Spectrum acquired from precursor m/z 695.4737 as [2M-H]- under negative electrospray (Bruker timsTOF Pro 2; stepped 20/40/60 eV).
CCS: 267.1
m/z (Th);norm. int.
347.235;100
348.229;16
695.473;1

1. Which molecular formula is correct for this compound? C20H32N2O3
2. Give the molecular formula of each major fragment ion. 347.235 C20H31N2O3-
3. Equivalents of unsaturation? 6
